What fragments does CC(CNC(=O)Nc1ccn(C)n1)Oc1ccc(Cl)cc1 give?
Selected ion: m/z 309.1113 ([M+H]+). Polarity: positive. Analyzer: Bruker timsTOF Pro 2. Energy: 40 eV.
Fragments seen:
mz, Relative intensity, ion
124.0509, 100, C5H6N3O+
98.0712, 16, C4H8N3+
96.0557, 8, C4H6N3+
97.0631, 5, 
181.1085, 2, C8H13N4O+
81.0444, 2, C4H5N2+
